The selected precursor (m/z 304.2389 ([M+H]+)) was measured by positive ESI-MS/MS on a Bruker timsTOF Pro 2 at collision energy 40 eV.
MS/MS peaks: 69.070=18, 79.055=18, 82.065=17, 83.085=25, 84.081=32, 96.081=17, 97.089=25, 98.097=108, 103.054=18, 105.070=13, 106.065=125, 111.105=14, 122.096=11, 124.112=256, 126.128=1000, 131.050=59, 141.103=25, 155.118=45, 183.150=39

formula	C18H29N3O
smiles	CCN1CCC(N(C)C(=O)CC(N)c2ccccc2)C(C)C1
